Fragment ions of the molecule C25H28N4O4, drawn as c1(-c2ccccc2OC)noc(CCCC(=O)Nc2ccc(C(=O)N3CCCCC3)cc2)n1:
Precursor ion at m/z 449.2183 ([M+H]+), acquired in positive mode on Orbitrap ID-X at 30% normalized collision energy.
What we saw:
m=112.075 h=4 C6H10NO+
m=120.044 h=5 C7H6NO+
m=149.071 h=3 C8H9N2O+
m=203.081 h=10 C11H11N2O2+
m=205.133 h=9 C12H17N2O+
m=216.066 h=20 C12H10NO3+
m=217.097 h=5 C12H13N2O2+
m=245.092 h=23 C13H13N2O3+
m=273.160 h=10 C16H21N2O2+
m=301.155 h=100
m=364.129 h=29 C20H18N3O4+
m=449.217 h=2 C25H29N4O4+
